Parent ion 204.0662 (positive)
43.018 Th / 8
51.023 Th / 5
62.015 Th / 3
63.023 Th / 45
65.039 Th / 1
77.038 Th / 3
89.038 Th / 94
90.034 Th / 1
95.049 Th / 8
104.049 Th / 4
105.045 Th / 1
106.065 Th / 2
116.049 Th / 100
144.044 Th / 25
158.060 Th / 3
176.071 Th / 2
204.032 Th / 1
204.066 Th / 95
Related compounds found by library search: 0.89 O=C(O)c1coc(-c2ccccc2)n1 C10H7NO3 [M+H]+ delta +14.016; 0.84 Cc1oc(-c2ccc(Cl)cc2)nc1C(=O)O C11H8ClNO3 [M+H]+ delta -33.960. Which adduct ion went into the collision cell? [M+H]+. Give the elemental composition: C11H9NO3. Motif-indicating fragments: 77.038 = phenyl. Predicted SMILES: Cc1oc(-c2ccccc2)nc1C(=O)O. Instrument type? Orbitrap ID-X, MSn scans merged into one pseudo-MS2. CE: NCE 20/40/45/60 merged.
